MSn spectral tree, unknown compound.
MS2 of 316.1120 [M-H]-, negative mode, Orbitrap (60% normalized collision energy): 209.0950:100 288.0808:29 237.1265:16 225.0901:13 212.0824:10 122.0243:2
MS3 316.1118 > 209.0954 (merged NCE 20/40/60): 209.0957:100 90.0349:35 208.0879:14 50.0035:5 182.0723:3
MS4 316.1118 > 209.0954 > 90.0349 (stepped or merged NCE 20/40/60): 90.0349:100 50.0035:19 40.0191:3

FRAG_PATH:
C16H18N3O2S- -(C3H7O2S)-> C13H11N3- -(C7H7N2)-> C6H4N-
{"formula": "C16H19N3O2S", "name": "6-cyclobutyl-N-(4-methanesulfonylphenyl)-2-methylpyrimidin-4-amine", "smiles": "Cc1nc(Nc2ccc(S(C)(=O)=O)cc2)cc(C2CCC2)n1"}
